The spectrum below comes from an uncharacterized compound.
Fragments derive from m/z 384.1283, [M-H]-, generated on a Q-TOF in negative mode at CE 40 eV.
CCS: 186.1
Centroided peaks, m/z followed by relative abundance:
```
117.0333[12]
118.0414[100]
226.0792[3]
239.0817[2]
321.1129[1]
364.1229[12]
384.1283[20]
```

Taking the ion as [M-H]-, the neutral mass is 384.1283 + 1.0073 = 385.1356 Da.
10 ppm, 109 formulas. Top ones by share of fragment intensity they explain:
C20H21FN3O2P +0.1 ppm, 100%
C19H17F2N5O2 +1.4 ppm, 100%
C16H18F3N5O3 -1.6 ppm, 100%
C14H18ClF2N9 +3.6 ppm, 100%
While C19H17F2N5O2 and C16H18F3N5O3 explain an equal share of the peaks, the assignment goes to C19H17F2N5O2 (+1.4 ppm, RDBE 13).
Fragments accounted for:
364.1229 C19H15FN5O2-, loss of hydrogen fluoride (FH)
118.0414 C6H4N3-, loss of C13H12F2N2O2
Answer: C19H17F2N5O2, n1c[nH]c2nc(C(=O)NC3CCCN(Cc4ccc(F)cc4F)C3=O)ccc12
WARNING: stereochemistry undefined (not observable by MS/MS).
